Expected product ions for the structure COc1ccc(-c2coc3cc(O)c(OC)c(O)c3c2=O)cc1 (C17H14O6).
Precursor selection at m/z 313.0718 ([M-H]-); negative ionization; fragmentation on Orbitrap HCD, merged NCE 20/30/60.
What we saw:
mz,intensity
298.048,100
313.071,87
283.024,21
255.029,19
227.034,19
239.034,10
211.039,8
199.039,6
